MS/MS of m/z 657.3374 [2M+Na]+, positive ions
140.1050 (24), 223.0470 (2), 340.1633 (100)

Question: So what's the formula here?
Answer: C17H23N3O3
Question: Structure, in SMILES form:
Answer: c1ccccc1-c1nc(CNC(=O)N(CC)CC(C)(C)O)co1
Question: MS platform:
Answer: Bruker timsTOF Pro 2
Question: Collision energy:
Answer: 40 eV
Question: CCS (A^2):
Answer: 249.7
